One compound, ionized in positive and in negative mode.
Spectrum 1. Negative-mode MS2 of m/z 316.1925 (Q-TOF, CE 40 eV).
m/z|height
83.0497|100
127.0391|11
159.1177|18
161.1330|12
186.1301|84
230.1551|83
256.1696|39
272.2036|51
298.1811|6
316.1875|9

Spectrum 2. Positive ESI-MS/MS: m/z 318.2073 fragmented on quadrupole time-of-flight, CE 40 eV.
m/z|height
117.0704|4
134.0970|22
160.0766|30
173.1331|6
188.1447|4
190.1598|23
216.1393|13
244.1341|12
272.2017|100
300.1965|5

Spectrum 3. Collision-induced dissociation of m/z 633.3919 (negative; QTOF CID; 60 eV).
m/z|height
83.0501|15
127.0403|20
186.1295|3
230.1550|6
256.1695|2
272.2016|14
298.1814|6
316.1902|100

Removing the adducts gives 317.1998 from 316.1925 as [M-H]-, 317.2000 from 318.2073 as [M+H]+, 317.1996 from 633.3919 as [2M-H]-.
What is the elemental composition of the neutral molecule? C19H27NO3. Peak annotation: from the [M-H]- precursor, 272.2036 C18H26NO-; 256.1696 C17H22NO-; 230.1551 C15H20NO-; 186.1301 C13H16N-; 83.0497 C5H7O-. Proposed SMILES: CC(CC(=O)O)CC(=O)N1CCc2ccc(C(C)(C)C)cc2C1.
